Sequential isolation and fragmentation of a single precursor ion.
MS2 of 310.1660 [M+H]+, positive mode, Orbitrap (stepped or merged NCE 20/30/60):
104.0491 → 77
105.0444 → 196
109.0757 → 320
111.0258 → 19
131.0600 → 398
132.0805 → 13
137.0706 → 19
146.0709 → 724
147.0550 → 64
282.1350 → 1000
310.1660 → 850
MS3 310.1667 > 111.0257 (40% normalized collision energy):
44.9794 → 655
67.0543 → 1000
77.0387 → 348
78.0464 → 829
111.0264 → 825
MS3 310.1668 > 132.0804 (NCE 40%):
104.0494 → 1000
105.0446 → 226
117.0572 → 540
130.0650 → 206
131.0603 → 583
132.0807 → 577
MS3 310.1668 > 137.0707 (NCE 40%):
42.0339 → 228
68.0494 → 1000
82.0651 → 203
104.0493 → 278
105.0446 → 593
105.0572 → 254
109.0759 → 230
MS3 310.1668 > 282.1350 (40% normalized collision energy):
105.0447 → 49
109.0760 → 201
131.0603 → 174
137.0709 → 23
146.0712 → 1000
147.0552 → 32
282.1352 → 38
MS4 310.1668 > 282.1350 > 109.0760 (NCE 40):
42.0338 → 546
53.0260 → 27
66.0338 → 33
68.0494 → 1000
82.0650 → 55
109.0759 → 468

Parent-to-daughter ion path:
C17H20N5O+ -(C8H10N4O)-> C9H10N+
C17H20N5O+ -(C10H11N3)-> C7H9N2O+
C17H20N5O+ -(C2H4)-> C15H16N5O+ -(C9H7N3O)-> C6H9N2+
Formula: C17H19N5O
Smiles: c1cnccc1C1(c2noc(Cc3cn(C)nc3C)n2)CCC1
